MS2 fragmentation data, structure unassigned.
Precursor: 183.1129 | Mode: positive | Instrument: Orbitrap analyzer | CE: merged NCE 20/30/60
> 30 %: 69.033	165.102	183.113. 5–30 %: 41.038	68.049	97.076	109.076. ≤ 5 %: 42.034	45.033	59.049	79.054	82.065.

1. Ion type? [M+H]+
2. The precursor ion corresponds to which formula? C9H15N2O2+
3. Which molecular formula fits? C9H14N2O2
4. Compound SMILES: Cc1cc(C)n(CC(C)C(=O)O)n1
